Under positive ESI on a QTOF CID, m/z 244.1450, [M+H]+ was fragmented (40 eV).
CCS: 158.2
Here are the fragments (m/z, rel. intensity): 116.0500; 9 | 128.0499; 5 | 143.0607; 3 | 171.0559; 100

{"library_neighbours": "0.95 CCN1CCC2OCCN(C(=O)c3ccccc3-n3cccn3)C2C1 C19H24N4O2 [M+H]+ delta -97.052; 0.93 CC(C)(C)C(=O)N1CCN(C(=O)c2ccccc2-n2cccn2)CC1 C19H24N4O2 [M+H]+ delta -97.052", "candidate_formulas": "C6H19ClFN7 (+1.1 ppm), C14H17N3O (+2.3 ppm), C11H18FN3O2 (-2.4 ppm), C12H22NO2P (-4.5 ppm), C8H19F2N3O3 (-7.1 ppm); 8 CHNOPSFCl formulas within 10 ppm", "formula": "C14H17N3O", "smiles": "CCN(CC)C(=O)Nc1cnc2ccccc2c1", "name": "3,3-diethyl-1-(quinolin-3-yl)urea"}
